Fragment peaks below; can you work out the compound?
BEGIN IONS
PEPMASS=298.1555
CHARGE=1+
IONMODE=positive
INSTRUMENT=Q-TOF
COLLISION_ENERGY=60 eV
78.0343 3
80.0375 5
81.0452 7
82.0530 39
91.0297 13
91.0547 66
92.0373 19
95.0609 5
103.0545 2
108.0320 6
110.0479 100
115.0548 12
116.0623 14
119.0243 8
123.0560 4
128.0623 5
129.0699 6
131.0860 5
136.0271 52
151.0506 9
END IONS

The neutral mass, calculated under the [M+H]+ assumption, is 298.1555 - 1.0073 = 297.1482 Da.
23 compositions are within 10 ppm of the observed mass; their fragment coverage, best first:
C17H19N3O2 +1.7 ppm, 100%
C14H20FN3O3 -2.2 ppm, 100%
C14H23N3O2S -9.7 ppm, 100%
C10H16FN9O +6.9 ppm, 84%
C12H20ClN7 +4.6 ppm, 82%
Result: C17H19N3O2 (+1.7 ppm, RDBE 10). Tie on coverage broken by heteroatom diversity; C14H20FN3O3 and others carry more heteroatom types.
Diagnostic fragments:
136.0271 C6H4N2O2+, loss of C11H16N
116.0623 C9H8+, loss of C8H12N3O2
110.0479 C5H6N2O+, loss of C12H14NO
92.0373 C5H4N2+, loss of C12H16NO2
91.0547 C7H7+, loss of C10H13N3O2; benzyl/tropylium
91.0297 C5H3N2+, loss of C12H17NO2
82.0530 C4H6N2+, loss of C13H14NO2
Structural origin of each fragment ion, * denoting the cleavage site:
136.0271 *Oc1ncccc1NC(*)=O
92.0373 *Nc1cccnc1*
91.0547 *C(*)c1ccccc1
91.0297 *Nc1cccnc1*
Hence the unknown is COc1ncccc1NC(=O)NC(c1ccccc1)C1CC1, corresponding to C17H19N3O2.
